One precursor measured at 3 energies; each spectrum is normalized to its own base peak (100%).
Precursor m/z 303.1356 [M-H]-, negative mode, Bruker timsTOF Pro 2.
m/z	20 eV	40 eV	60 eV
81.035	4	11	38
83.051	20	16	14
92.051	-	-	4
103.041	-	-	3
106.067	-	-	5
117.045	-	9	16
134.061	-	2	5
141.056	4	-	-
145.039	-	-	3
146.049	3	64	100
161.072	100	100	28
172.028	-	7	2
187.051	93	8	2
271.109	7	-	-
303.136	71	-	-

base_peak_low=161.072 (C9H9N2O-); base_peak_high=146.049 (C8H6N2O-)
Main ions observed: 187.051 C10H7N2O2-; 161.072 C9H9N2O-; 146.049 C8H6N2O-; 117.045 C7H5N2-; 83.051 C5H7O-; 81.035 C5H5O-
Q: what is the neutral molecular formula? C16H20N2O4
Annotated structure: c1ccc2c(c1NC(=O)CCCCC(=O)OC)CN(C)C2=O
